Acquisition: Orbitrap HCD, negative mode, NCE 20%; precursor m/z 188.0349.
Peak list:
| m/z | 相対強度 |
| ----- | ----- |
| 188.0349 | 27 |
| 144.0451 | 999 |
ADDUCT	[M-H]-
NEUTRAL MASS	189.0426
FORMULA	C10H7NO3
RDBE	8
SMILES	O=C(O)c1cc2ccccc2c(=O)[nH]1
NAME	1-oxo-1,2-dihydroisoquinoline-3-carboxylic acid
